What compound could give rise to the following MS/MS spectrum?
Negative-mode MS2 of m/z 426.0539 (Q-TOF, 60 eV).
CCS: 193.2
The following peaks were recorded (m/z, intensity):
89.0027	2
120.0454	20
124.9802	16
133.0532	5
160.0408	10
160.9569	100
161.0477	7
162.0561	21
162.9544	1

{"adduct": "[M+HCOO]-", "neutral_mass": "381.0535", "fragments": "162.0561 C9H8NO2-; 160.9569 C6H3Cl2O-; 160.0408 C9H6NO2-; 124.9802 C6H2ClO-; 120.0454 C7H6NO-", "formula": "C18H17Cl2NO4", "groups": "lactam; alcohol; benzene ring; aryl chloride", "smiles": "O=C1CCc2ccc(OCC(O)COc3ccc(Cl)cc3Cl)cc2N1", "name": "7-[3-(2,4-dichlorophenoxy)-2-hydroxypropoxy]-1,2,3,4-tetrahydroquinolin-2-one"}
